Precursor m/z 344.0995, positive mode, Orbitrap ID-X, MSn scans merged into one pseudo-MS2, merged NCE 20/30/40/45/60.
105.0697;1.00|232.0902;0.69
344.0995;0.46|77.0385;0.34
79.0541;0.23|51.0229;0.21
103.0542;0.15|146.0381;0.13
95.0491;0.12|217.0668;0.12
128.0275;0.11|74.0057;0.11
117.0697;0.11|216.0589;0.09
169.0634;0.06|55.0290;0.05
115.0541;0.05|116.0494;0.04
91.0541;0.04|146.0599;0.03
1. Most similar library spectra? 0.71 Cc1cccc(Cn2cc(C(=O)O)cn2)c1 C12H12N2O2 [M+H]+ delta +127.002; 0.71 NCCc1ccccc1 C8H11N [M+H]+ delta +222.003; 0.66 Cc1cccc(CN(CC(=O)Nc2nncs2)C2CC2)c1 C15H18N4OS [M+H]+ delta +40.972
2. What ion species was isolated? [M+H]+
3. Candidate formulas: C15H19ClFN3OS (+0.2 ppm), C16H17N5S2 (-0.9 ppm), C8H10F5N9O (-1.8 ppm), C13H15F2N5O2S (+2.2 ppm), C13H18N3O6P (-3.2 ppm); 40 CHNOPSFCl formulas within 5 ppm
4. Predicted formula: C16H17N5S2
5. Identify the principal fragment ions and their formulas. 232.0902 C12H14N3S+, 105.0697 C8H9+, 103.0542 C8H7+, 79.0541 C6H7+, 77.0385 C6H5+
6. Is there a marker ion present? 91.0541 = benzyl/tropylium; 77.0385 = phenyl
7. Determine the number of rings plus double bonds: 11
8. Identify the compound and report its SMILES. CSc1nnc(CSc2ncccn2)n1CCc1ccccc1
